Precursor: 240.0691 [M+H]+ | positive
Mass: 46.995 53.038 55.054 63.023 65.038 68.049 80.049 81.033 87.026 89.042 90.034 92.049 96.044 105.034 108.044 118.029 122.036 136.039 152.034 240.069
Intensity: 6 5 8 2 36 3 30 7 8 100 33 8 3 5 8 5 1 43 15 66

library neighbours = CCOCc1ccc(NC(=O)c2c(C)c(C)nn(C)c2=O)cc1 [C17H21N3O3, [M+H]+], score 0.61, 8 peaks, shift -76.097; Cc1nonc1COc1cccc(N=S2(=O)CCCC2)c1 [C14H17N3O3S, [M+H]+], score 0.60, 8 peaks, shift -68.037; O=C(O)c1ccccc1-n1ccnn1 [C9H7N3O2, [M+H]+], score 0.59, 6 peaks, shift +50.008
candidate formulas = C11H13NO3S (+0.9 ppm), C6H14ClN5OS (+4.5 ppm), C6H8F3N5O2 (-5.0 ppm); 8 CHNOPSFCl formulas within 5 ppm
formula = C11H13NO3S
fragments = 105.034 C7H5O+; 55.054 C4H7+; 53.038 C4H5+
diagnostic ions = 105.034 = benzoyl
groups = carboxylic acid; benzene ring
smiles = O=C(O)c1cccc(N=S2(=O)CCCC2)c1
instrument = Orbitrap ID-X
collision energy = NCE 15/20/30/60 merged
